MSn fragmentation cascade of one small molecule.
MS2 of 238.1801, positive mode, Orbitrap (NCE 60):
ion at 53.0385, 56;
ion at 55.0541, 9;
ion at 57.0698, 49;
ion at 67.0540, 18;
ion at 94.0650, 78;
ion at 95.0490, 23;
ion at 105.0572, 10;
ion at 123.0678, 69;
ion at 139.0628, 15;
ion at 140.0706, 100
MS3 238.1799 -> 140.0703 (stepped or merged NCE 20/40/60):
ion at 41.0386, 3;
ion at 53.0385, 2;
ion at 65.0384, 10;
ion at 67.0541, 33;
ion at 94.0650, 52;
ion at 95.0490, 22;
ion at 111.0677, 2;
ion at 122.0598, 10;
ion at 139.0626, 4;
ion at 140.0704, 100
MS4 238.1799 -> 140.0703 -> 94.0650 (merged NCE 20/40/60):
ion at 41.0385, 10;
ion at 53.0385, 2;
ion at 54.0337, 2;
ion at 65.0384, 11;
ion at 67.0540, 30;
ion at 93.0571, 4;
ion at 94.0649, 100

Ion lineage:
C14H24NO2+ -(C7H14)-> C7H10NO2+ -(CH2O2)-> C6H8N+
- What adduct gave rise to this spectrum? [M+H]+
- Neutral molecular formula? C14H23NO2
- Chemical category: Organoheterocyclic compounds > Pyridines and derivatives > Hydropyridines
- Structure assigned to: Piroctone
- What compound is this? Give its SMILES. Cc1cc(CC(C)CC(C)(C)C)n(O)c(=O)c1
